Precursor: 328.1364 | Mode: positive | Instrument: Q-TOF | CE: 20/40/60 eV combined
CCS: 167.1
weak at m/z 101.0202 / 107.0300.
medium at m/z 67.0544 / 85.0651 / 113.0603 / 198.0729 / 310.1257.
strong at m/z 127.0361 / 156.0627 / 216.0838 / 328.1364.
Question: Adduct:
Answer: [M+H]+
Question: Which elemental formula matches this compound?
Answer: C16H19F2NO4
Question: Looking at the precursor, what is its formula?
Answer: C16H20F2NO4+
Question: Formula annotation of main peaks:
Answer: 216.0838 C10H12F2NO2+, 156.0627 C8H8F2N+, 127.0361 C7H5F2+, 113.0603 C6H9O2+, 85.0651 C5H9O+
Question: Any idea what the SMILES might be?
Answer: O=C(O)CCN(Cc1cccc(F)c1F)C(=O)C1CCCOC1
Question: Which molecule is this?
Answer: 3-{N-[(2,3-difluorophenyl)methyl]-1-(oxan-3-yl)formamido}propanoic acid
